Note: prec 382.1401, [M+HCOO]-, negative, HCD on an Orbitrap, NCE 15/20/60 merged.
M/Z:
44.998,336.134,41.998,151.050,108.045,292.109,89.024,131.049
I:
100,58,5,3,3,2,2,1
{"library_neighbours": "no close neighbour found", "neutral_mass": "337.1426", "candidate_formulas": "C11H23N5O5S (-0.3 ppm), C9H17F2N9O3 (-1.0 ppm), C19H19N3O3 (-2.2 ppm), C12H24FN5OS2 (+3.8 ppm); 25 CHNOPSFCl formulas within 5 ppm", "formula": "C19H19N3O3", "fragments": "336.134 C19H18N3O3-; 41.998 CNO-", "groups": "amide; benzene ring; pyridine", "smiles": "c1cc(C)ccc1-c1nc(CCNC(=O)c2ccc(=O)n(C)c2)co1"}
